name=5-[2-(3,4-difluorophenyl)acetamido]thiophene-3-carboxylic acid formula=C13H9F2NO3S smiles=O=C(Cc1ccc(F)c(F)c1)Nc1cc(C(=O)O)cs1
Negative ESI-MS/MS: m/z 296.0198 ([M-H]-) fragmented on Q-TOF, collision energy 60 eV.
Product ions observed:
# +++ > 30 %
168.9929, 153.0154 [C8H3F2O-], 127.0356 [C7H5F2-], 107.0303 [C7H4F-], 98.0074 [C4H4NS-], 81.9759
# ++ 5–30 %
192.9905, 176.0313, 152.0316 [C8H4F2N-], 151.0364, 151.0233, 131.0295, 128.9786, 87.0227 [C7H3-], 80.9800 [C4HS-], 70.9966
CCS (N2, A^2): 164.0
